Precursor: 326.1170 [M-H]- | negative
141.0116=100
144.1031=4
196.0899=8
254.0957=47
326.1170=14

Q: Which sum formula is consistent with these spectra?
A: C16H22ClNO4
Q: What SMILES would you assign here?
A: c1cc(Cl)c(C)c(OCC(=O)N(CCC(=O)O)CC(C)C)c1
Q: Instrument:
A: Bruker timsTOF Pro 2
Q: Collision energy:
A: 20 eV
Q: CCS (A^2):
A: 181.4
